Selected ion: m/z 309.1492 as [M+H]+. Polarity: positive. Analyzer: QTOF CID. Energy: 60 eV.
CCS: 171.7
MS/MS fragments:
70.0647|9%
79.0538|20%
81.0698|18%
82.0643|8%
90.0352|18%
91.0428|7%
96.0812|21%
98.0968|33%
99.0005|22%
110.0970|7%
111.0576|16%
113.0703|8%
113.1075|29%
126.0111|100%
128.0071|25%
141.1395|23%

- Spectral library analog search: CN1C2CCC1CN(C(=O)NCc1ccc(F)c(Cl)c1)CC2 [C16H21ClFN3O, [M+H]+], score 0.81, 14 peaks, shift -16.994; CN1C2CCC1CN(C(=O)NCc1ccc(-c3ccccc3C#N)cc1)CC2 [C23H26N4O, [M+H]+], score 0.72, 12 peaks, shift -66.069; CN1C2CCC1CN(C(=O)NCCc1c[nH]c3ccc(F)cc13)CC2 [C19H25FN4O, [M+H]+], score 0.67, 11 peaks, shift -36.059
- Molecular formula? C15H21ClN4O
- Fragmentation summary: 141.1395 C8H17N2+; 126.0111 C6H5ClN+; 113.1075 C6H13N2+; 98.0968 C6H12N+; 96.0812 C6H10N+; 90.0352 C6H4N+; 81.0698 C6H9+; 79.0538 C6H7+
- Do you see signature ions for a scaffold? 70.0647 = pyrrolinium (proline/pyrrolidine immonium)
- Equivalents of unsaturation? 7
- Any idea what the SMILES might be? N1(C)C2CCC1CN(C(=O)NCc1ccc(Cl)cn1)CC2
- Identified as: N-[(5-chloropyridin-2-yl)methyl]-9-methyl-3,9-diazabicyclo[4.2.1]nonane-3-carboxamide
